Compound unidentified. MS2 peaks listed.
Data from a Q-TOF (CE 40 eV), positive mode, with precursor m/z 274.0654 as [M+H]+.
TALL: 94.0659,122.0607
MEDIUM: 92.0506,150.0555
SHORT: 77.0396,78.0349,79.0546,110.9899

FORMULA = C13H11N3O2S
SMILES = O=c1cc(C)ccn1Cc1nc(-c2ccsc2)no1
